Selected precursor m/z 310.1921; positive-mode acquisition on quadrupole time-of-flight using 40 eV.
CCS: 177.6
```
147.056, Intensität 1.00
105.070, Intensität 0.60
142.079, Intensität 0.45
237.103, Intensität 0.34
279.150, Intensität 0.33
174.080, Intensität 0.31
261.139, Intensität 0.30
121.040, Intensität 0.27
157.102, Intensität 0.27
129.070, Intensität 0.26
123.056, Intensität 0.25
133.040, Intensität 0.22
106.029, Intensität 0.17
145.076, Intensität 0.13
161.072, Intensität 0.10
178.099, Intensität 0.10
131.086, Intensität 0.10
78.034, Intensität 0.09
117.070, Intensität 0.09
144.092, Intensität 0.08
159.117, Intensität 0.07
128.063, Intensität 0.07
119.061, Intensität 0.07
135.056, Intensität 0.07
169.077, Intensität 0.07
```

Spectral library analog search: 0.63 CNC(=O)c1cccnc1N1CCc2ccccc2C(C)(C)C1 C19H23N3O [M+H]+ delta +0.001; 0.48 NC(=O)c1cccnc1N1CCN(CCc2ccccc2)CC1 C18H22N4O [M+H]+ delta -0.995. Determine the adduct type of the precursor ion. [M+H]+. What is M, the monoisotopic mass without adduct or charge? 309.1841. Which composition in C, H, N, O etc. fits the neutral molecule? C19H23N3O. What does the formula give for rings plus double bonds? 10. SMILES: CNC(=O)c1cccnc1N1CC(c2ccccc2C)CC1C.
